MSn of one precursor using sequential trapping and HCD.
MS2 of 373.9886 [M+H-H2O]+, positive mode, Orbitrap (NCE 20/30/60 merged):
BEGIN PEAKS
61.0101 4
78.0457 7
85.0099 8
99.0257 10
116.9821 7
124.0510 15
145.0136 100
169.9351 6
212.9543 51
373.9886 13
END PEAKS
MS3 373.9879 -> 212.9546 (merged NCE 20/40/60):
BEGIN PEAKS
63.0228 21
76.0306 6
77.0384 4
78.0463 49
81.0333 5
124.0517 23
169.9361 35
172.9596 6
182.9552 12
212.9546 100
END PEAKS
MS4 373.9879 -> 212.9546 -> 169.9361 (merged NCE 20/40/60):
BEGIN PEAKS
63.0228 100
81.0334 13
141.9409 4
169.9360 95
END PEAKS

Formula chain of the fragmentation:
C14H17BrNO2S2+ -(C6H11NS2)-> C8H6BrO2+ -(C2H3O)-> C6H3BrO+
Formula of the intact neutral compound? C14H18BrNO3S2
Predicted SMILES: c1(OC)ccc(Br)c(C(=O)NCC2(O)CSCCSC2)c1
